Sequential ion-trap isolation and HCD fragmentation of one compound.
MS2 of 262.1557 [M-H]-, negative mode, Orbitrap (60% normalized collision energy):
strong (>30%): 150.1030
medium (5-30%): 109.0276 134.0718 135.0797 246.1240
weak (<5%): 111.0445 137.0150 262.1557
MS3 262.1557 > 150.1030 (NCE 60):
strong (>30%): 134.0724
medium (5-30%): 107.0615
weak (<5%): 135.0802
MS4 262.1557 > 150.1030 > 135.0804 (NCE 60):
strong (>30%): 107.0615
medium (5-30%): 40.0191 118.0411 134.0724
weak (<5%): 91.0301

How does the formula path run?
C14H20N3O2- -(C6H8O2)-> C8H12N3- -(CH3)-> C7H9N3-
Deduce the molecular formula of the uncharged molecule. C14H21N3O2
What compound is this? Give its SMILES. CC(C)(C)c1ncc(NC(=O)C2CCOCC2)cn1
